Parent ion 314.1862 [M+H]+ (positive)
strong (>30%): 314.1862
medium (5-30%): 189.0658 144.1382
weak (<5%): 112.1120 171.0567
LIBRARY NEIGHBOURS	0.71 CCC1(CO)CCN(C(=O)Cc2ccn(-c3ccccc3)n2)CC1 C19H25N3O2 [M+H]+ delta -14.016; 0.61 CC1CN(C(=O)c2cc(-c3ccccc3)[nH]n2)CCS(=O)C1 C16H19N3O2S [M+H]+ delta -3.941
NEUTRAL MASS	313.1790
FORMULA	C18H23N3O2
FRAGMENTS	189.0658 C10H9N2O2+; 144.1382 C8H18NO+
RDBE	9
GROUPS	amide, methoxy, benzene ring, piperidine, pyrazole
SMILES	COCCC1CCN(C(=O)c2cc(-c3ccccc3)n[nH]2)CC1
NAME	4-(2-METHOXYETHYL)-1-(3-PHENYL-1H-PYRAZOLE-5-CARBONYL)PIPERIDINE
INSTRUMENT	Orbitrap ID-X
COLLISION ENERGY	NCE 20
